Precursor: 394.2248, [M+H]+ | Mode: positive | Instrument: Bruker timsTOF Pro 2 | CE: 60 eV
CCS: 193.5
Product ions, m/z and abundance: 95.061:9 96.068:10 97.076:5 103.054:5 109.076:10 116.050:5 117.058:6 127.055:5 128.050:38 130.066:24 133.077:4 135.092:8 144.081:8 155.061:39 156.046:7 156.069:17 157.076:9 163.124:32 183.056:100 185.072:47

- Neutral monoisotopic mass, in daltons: 393.2165
- Ion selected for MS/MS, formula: C22H28N5O2+
- Write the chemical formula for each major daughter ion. 185.072 C11H9N2O+; 183.056 C11H7N2O+; 163.124 C10H15N2+; 155.061 C10H7N2+; 128.050 C9H6N+
- Which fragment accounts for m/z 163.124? C10H15N2+
- Proposed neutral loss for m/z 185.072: C11H19N3O
- Molecular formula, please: C22H27N5O2
- From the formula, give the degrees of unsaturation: 12
- Which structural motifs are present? amide, methoxy, benzene ring, piperidine, imidazole, pyrazole
- What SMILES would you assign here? c1(CC2CCN(C(=O)c3cnn(-c4ccccc4)c3COC)CC2)nccn1C
